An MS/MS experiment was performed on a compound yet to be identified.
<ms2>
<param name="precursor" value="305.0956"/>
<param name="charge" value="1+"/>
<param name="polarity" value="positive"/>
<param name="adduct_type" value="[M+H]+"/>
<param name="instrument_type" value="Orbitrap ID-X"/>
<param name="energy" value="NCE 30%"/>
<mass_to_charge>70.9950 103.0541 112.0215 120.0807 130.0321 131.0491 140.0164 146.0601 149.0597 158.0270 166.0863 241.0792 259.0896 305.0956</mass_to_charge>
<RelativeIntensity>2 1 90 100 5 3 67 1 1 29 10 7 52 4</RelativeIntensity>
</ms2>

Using [M+H]+, the arithmetic 305.0956 - 1.0073 gives 304.0883 Da for M.
Mass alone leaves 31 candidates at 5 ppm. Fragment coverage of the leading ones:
C15H16N2O3S +0.5 ppm, 100%
C12H17FN2O4S -3.2 ppm, 84%
C9H17N6O2PS +3.9 ppm, 84%
Record: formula C15H16N2O3S; mass accuracy +0.5 ppm; RDBE 9; chosen by fragment support.
Identify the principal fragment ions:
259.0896 C14H15N2OS+, loss of formic acid (or H2O + CO) (CH2O2)
166.0863 C9H12NO2+, loss of C6H5NOS
140.0164 C6H6NOS+, loss of C9H11NO2
120.0807 C8H10N+, loss of C7H7NO3S; phenylalanine immonium
112.0215 C5H6NS+, loss of C10H11NO3
Here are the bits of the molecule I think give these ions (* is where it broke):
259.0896 *C(Cc1ccccc1)NC(=O)Cc1csc(C)n1
166.0863 *NC(Cc1ccccc1)C(=O)O
140.0164 *C(=O)Cc1csc(C)n1
120.0807 *NC(*)Cc1ccccc1
Answer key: EiM08-15093 (C15H16N2O3S); SMILES Cc1nc(CC(=O)NC(Cc2ccccc2)C(=O)O)cs1
Closely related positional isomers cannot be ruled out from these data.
